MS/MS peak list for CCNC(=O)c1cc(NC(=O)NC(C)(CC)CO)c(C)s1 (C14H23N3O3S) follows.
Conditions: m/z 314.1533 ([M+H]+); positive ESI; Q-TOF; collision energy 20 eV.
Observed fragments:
104.108[8] [C5H14NO+]
114.038[8] [C5H8NS+]
157.044[12] [C6H9N2OS+]
183.023[3] [C7H7N2O2S+]
185.075[29] [C8H13N2OS+]
211.055[17] [C9H11N2O2S+]
228.081[100] [C9H14N3O2S+]
314.154[6] [C14H24N3O3S+]
CCS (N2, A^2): 176.7
